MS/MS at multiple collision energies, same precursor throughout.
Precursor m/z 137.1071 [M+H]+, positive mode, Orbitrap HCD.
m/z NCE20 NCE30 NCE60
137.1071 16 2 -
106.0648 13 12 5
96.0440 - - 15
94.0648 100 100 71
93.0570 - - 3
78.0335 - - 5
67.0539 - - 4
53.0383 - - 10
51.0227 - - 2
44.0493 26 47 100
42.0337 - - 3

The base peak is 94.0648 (C6H8N+) when the collision energy is low and 44.0493 (C2H6N+) when it is high.
Which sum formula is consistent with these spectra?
C8H12N2
Biosynthetic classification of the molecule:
Alkaloids / Nicotinic acid alkaloids / Pyridine alkaloids
Output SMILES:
CNCCc1ccccn1
Compound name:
betahistine
